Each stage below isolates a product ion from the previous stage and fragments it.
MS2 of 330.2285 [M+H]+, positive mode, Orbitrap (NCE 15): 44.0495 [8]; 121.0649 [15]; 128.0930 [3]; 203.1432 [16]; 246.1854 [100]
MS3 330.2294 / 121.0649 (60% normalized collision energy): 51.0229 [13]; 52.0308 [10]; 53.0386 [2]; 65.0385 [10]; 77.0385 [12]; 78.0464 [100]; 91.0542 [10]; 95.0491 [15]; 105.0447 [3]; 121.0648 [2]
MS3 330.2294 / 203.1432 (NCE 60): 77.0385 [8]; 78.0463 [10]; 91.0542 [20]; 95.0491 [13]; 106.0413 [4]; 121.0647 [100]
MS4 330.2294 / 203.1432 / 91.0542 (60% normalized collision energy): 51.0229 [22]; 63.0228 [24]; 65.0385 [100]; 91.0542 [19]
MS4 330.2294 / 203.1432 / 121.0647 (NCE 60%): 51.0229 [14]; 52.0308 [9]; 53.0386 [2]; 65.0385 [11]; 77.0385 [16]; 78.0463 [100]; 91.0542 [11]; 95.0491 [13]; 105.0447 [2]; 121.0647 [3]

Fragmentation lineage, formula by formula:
C18H28N5O+, minus C10H19N5 gives C8H9O+
C18H28N5O+, minus C4H9N5 gives C14H19O+, minus C7H12O gives C7H7+
C18H28N5O+, minus C4H9N5 gives C14H19O+, minus C6H10 gives C8H9O+
FORMULA: C18H27N5O
SMILES: COc1ccc(C2(CNC(C)c3nnnn3C)CCCCC2)cc1
